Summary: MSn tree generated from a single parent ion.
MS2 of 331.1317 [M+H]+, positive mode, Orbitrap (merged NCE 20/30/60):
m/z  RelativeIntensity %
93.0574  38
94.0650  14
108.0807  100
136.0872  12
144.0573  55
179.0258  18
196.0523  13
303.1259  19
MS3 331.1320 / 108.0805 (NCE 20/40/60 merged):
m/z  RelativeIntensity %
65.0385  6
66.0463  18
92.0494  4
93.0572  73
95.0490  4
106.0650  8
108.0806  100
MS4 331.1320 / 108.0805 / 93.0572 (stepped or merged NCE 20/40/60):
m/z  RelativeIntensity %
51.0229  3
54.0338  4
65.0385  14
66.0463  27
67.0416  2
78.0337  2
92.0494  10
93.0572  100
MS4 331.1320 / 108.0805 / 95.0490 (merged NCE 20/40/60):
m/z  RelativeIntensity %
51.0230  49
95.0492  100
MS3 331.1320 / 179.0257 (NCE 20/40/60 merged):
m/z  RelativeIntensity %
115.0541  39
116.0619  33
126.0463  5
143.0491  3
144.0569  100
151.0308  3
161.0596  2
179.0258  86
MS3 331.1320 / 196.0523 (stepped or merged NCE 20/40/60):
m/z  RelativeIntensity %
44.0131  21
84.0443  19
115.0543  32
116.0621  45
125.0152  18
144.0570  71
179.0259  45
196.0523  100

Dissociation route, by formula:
C17H20ClN4O+, minus C10H10ClN3O gives C7H10N+, minus CH3 gives C6H7N+
C17H20ClN4O+, minus C7H12N4 gives C10H8ClO+
C17H20ClN4O+, minus C7H9N3 gives C10H11ClNO+
1. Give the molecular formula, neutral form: C17H19ClN4O
2. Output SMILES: Clc1ccc(C2CC2C(=O)NC2CCc3c(nnn3C)C2)cc1
